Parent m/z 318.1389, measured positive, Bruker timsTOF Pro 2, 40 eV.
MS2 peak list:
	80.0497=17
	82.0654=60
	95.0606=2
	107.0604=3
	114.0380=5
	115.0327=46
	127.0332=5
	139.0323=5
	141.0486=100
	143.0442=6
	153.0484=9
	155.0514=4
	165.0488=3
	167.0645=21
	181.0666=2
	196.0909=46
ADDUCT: [M+H]+
FORMULA: C15H19N5OS
SMILES: Cc1csc(N2CCN(CC(=O)Nc3ccncc3)CC2)n1
